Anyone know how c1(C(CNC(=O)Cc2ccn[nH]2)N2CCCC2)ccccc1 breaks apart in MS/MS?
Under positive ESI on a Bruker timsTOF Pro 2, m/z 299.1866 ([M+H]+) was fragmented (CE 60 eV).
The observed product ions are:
# Peak m/z, RelativeIntensity
211.087, 2
184.076, 3
156.081, 3
129.070, 5
128.062, 3
120.081, 65
115.055, 5
109.040, 8
103.055, 57
93.070, 6
91.055, 8
81.046, 100
77.039, 12
